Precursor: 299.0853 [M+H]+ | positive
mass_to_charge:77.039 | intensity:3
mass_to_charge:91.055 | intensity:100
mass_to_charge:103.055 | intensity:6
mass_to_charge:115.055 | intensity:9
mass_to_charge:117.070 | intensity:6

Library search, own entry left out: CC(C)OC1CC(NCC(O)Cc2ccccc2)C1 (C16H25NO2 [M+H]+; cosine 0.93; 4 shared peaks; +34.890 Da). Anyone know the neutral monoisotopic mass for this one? 298.0776. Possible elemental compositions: C16H14N2O2S (+1.4 ppm), C11H17F3N2S2 (-1.7 ppm), C10H20Cl2N4S (-1.8 ppm), C18H15ClO2 (+6.6 ppm); 53 CHNOPSFCl formulas within 10 ppm. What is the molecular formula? C16H14N2O2S. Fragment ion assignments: 91.055 C7H7+. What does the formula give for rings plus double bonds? 11. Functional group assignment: phenol, thioether, benzene ring. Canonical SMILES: c1cccc(Cc2nnc(CSc3ccccc3O)o2)c1. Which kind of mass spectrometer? Bruker timsTOF Pro 2. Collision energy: 60 eV. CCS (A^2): 170.4.
